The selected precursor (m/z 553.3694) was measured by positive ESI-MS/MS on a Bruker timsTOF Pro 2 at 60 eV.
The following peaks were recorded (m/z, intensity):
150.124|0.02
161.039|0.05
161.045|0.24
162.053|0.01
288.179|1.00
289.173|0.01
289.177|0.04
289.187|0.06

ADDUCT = [2M+Na]+
FORMULA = C13H23N5O
PRECURSOR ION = C26H46N10NaO2+
FRAGMENTS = 288.179 C13H23N5NaO+, 161.045 C7H5N4O+
GROUPS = urea
SMILES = CC1CC(C)CC(NC(=O)NCc2ncnn2C)C1
